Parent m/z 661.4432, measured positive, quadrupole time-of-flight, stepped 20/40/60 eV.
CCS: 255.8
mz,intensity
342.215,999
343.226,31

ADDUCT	[2M+Na]+
NEUTRAL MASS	319.2260
FORMULA	C18H29N3O2
FRAGMENTS	342.215 C18H29N3NaO2+
